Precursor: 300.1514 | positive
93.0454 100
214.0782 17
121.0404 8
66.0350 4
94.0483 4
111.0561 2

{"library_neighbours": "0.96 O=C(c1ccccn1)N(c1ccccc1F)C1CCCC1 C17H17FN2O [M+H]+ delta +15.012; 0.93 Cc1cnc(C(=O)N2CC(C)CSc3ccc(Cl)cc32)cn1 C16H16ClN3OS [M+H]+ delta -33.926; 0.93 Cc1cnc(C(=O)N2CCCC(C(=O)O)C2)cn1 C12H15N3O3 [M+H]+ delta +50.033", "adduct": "[M+H]+", "neutral_mass": "299.1434", "candidate_formulas": "C17H18FN3O (+2.5 ppm), C9H25N5O2S2 (-2.8 ppm), C12H24F2NO3P (-6.9 ppm), C12H27ClNO3P (+8.1 ppm); 25 CHNOPSFCl formulas within 10 ppm", "formula": "C17H18FN3O", "name": "N-cyclopentyl-N-(2-fluorophenyl)-5-methylpyrazine-2-carboxamide", "smiles": "c1nc(C)cnc1C(=O)N(c1ccccc1F)C1CCCC1", "instrument": "Bruker timsTOF Pro 2", "collision_energy": "40 eV", "ccs": "165.9"}
